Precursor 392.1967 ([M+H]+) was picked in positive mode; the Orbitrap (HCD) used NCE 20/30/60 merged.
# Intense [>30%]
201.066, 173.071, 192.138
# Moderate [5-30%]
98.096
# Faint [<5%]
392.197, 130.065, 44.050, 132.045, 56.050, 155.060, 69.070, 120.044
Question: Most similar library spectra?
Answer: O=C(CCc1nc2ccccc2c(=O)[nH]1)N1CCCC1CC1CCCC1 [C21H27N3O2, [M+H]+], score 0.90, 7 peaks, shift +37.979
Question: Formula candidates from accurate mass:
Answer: C23H25N3O3 (-0.4 ppm), C11H25F4N9S (+1.1 ppm), C18H34ClN3S2 (+3.0 ppm); 35 CHNOPSFCl formulas within 5 ppm
Question: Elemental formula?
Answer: C23H25N3O3
Question: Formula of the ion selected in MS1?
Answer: C23H26N3O3+
Question: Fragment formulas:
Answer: 201.066 C11H9N2O2+, 192.138 C12H18NO+, 173.071 C10H9N2O+
Question: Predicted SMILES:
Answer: O=C(CCc1nc2ccccc2c(=O)[nH]1)N1CCC(COc2ccccc2)CC1
